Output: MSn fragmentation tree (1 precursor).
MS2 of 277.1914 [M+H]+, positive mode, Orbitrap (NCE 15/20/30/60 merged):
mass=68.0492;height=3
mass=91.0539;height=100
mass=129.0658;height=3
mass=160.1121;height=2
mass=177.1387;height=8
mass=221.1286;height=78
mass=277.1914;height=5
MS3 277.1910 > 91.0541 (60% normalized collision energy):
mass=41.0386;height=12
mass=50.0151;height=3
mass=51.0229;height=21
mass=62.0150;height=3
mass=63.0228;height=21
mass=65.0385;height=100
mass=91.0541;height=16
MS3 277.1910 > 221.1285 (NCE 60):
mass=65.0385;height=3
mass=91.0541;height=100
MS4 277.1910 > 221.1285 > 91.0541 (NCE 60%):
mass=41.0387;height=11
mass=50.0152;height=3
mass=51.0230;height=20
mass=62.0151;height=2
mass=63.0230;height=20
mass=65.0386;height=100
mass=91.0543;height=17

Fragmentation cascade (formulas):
C16H25N2O2+ -(C9H18N2O2)-> C7H7+
C16H25N2O2+ -(C4H8)-> C12H17N2O2+ -(C5H10N2O2)-> C7H7+
FORMULA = C16H24N2O2
SMILES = c1ccc(CN2CCC(NC(=O)OC(C)(C)C)C2)cc1
